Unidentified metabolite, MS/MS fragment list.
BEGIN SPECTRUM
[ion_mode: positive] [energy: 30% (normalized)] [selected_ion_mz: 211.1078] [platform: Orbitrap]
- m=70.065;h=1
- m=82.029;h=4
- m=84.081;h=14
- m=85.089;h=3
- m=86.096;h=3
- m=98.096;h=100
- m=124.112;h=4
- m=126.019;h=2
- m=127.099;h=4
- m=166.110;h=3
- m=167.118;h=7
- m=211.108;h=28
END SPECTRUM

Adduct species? [M+H]+
Ion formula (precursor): C10H15N2O3+
Write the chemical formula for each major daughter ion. 167.118 C9H15N2O+, 166.110 C9H14N2O+, 98.096 C6H12N+, 86.096 C5H12N+, 84.081 C5H10N+, 82.029 C4H4NO+
Give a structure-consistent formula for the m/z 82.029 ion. C4H4NO+
Which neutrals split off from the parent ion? CO2 (carbon dioxide) to 167.118
Top-ranked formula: C10H14N2O3
Structural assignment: O=C(O)c1cc(CN2CCCCC2)on1
